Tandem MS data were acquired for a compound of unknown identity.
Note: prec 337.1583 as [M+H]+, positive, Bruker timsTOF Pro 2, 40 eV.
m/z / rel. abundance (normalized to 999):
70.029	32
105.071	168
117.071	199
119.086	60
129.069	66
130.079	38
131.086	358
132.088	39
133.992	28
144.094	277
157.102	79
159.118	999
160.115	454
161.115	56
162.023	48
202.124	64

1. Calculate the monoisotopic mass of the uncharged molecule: 336.1508
2. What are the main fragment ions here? 159.118 C12H15+; 144.094 C11H12+; 131.086 C10H11+
3. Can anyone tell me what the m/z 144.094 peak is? C11H12+
4. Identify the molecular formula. C17H24N2O3S
5. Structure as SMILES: CC(C)c1cccc2c1CCN(C(=O)N1CCS(=O)(=O)CC1)C2
